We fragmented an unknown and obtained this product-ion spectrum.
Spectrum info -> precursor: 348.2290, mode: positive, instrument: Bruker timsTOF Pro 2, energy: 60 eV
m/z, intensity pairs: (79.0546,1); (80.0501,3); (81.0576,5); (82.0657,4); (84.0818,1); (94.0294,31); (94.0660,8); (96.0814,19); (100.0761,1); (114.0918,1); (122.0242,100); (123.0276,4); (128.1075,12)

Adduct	[M+H]+
Neutral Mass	347.2209
Formula	C19H29N3O3
Groups	amide, methoxy, tertiary amine, pyridine, pyrrolidine
Smiles	COC1CC(CN(C)C(=O)c2ccc(OC3CCCC3)nc2)N(C)C1
